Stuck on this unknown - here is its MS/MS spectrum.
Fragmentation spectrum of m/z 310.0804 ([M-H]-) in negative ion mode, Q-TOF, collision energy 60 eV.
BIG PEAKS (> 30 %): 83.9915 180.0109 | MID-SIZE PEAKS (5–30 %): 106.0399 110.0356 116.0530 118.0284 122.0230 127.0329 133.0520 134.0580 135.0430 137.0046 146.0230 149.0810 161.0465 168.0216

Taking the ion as [M-H]-, the neutral mass is 310.0804 + 1.0073 = 311.0877 Da.
There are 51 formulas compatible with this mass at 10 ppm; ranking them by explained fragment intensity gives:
C12H17N5OS2 +0.7 ppm, 100%
C14H18ClN3OS +5.7 ppm, 98%
C13H18N3O2PS +6.2 ppm, 98%
C9H15F2N5O3S +4.2 ppm, 94%
C9H15F6N3S -4.5 ppm, 82%
Assigned: C12H17N5OS2; ppm error +0.7; rings + double bonds 7.
Main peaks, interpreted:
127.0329 C5H7N2S-, loss of C7H9N3OS
83.9915 C3H2NS-, loss of C9H14N4OS
Here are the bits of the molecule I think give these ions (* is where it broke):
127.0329 *N(C)Cc1nccs1
83.9915 *c1nccs1
Record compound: 1-(5-tert-butyl-1,3,4-thiadiazol-2-yl)-3-methyl-3-[(1,3-thiazol-2-yl)methyl]urea [C12H17N5OS2] CC(C)(C)c1nnc(NC(=O)N(C)Cc2nccs2)s1
